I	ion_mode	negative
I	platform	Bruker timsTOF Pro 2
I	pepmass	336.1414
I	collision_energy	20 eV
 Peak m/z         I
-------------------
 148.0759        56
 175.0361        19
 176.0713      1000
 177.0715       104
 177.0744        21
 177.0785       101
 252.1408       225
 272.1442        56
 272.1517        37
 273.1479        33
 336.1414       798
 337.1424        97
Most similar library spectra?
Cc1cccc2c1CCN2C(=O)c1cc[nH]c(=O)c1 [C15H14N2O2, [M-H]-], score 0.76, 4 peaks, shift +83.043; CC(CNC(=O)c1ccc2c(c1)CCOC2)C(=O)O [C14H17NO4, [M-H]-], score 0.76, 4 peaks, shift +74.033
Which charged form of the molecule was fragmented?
[M-H]-
Computed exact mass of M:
337.1489
Suggest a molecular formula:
C18H21F2NO3
Give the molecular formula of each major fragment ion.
176.0713 C10H10NO2-; 148.0759 C9H10NO-
Inferred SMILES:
O=C(O)C1Cc2ccccc2CN1C(=O)CC1CCCCC1(F)F
